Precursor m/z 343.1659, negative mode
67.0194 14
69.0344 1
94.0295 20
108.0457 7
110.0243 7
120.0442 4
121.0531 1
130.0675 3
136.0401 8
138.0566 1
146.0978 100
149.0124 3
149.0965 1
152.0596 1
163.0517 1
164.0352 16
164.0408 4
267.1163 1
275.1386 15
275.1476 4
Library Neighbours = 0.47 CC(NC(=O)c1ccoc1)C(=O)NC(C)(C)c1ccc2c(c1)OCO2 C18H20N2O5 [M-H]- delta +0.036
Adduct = [M-H]-
Formula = C19H24N2O4
Fragments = 164.0352 C8H6NO3-, 146.0978 C10H12N-, 94.0295 C5H4NO-
Groups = amide, methoxy, benzene ring, furan
Smiles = COc1ccccc1C(C)(C)CNC(=O)C(C)NC(=O)c1ccoc1
Name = 2-[(furan-3-yl)formamido]-N-[2-(2-methoxyphenyl)-2-methylpropyl]propanamide
Instrument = Bruker timsTOF Pro 2
Collision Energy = 40 eV
Ccs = 180.7
